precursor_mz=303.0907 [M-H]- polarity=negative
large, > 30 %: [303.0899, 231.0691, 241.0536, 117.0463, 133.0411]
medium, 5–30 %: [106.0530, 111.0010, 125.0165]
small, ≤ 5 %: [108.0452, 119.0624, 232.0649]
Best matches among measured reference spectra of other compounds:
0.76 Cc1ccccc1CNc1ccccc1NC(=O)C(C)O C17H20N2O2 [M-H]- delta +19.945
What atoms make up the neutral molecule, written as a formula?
C16H17ClN2O2
Write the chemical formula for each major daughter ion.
241.0536 C14H10ClN2-; 231.0691 C13H12ClN2-; 117.0463 C7H5N2-
Elucidated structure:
CC(O)C(=O)Nc1ccccc1NCc1ccc(Cl)cc1
Which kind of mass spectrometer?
Bruker timsTOF Pro 2
CE:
stepped 20/40/60 eV
Collision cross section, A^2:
184.0
